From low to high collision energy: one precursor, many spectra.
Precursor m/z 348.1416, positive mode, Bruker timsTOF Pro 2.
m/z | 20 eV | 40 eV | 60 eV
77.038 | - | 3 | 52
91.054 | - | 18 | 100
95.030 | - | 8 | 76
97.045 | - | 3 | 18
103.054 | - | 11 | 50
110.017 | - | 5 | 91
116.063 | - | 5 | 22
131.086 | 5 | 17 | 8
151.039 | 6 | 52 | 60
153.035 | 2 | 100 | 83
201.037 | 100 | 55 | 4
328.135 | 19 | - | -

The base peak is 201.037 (C9H7F2O3+) when the collision energy is low and 91.054 (C7H7+) when it is high.
1. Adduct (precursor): [M+H]+
2. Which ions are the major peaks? 328.135 C19H19FNO3+, 201.037 C9H7F2O3+, 153.035 C8H6FO2+, 151.039 C8H7O3+, 131.086 C10H11+, 116.063 C9H8+, 103.054 C8H7+, 91.054 C7H7+
3. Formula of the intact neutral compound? C19H19F2NO3
4. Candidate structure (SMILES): COc1ccc(C(=O)NCC2(c3ccccc3)CC2)c(OC(F)F)c1
